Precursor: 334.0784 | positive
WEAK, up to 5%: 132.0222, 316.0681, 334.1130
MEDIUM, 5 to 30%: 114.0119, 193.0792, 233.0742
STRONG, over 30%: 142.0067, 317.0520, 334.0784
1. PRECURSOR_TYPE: [M+H]+
2. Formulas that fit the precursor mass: C12H17FN3O3PS (-0.3 ppm), C11H13F2N5O3S (+1.2 ppm), C14H15N5OS2 (-2.0 ppm), C10H12FN5O7 (-2.9 ppm), C15H18Cl2FNO2 (+3.8 ppm); 41 CHNOPSFCl formulas within 5 ppm
3. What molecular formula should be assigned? C14H15N5OS2
4. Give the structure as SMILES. CC1CCc2c(sc(NC(=O)CSc3ncn[nH]3)c2C#N)C1
5. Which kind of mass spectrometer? Orbitrap ID-X
6. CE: 15% (normalized)
